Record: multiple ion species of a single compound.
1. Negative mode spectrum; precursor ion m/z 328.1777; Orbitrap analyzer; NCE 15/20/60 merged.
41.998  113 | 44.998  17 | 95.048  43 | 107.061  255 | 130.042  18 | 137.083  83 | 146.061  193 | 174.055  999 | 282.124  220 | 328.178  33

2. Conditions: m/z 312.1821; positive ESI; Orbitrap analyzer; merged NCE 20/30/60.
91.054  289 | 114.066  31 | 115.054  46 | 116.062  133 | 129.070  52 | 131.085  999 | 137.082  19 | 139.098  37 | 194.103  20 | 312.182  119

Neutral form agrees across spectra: 329.1850 from 328.1777 as [M-H]-; 329.1854 from 312.1821 as [M+H-H2O]+.
{"formula": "C17H23N5O2", "fragments": "from the [M-H]- precursor, 174.055 C10H8NO2-, 146.061 C9H8NO-, 137.083 C6H9N4-, 107.061 C6H7N2-, 41.998 CNO-", "smiles": "Cc1nc2n(n1)CCN(C(=O)NCc1ccc(C(C)(C)O)cc1)C2"}
